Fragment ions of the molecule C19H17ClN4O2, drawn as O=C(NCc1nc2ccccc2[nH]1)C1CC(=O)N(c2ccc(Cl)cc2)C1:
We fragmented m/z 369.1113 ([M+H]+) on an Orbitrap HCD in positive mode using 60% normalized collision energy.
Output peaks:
    pic 104.0492 intensité 0.055
    pic 131.0601 intensité 1.000
    pic 140.0260 intensité 0.157
